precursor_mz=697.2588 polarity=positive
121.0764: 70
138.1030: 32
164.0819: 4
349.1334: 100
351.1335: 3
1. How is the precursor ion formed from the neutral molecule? [2M+H]+
2. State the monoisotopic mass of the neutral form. 348.1256
3. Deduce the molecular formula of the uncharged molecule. C16H20N4O3S
4. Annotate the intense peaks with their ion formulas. 164.0819 C8H10N3O+, 138.1030 C7H12N3+, 121.0764 C7H9N2+
5. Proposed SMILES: CS(=O)(=O)c1ccc(CNC(=O)NC2CCCc3cn[nH]c32)cc1
6. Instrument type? Bruker timsTOF Pro 2
7. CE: 40 eV
8. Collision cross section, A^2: 234.6
